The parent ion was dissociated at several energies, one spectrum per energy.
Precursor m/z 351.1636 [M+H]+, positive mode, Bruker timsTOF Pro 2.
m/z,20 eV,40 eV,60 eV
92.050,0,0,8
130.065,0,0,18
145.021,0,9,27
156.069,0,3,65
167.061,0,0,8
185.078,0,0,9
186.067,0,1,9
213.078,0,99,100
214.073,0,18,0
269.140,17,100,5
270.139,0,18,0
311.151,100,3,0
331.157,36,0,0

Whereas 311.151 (C17H19N4O2+) is the most intense fragment under gentle conditions, 213.078 (C11H9N4O+) prevails under harsh ones.
Q: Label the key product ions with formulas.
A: 331.157 C17H20FN4O2+, 311.151 C17H19N4O2+, 213.078 C11H9N4O+, 145.021 C5H3F2N2O+
Q: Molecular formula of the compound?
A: C17H20F2N4O2
Q: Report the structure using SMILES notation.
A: CC(=O)Nc1cccc(NC(=O)c2nn(CC(C)C)cc2C(F)F)c1
